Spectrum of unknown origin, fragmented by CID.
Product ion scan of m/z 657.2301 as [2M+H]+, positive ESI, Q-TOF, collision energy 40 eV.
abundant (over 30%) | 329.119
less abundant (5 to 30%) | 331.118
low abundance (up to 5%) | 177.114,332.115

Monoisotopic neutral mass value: 328.1106. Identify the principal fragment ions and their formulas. 329.119 C15H17N6OS+. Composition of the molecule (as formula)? C15H16N6OS. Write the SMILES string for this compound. N#Cc1ccsc1NC(=O)CN1CCn2c(nnc2C2CC2)C1.
